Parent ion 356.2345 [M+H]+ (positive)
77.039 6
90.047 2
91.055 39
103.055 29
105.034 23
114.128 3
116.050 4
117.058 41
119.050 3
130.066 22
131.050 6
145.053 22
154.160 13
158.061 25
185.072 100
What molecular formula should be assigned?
C21H29N3O2
Elemental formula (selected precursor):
C21H30N3O2+
Proposed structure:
CC1CC(C)CN(CC(C)NC(=O)Cc2cc(-c3ccccc3)on2)C1
Which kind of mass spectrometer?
Bruker timsTOF Pro 2
CE:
60 eV
Collision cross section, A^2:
188.9
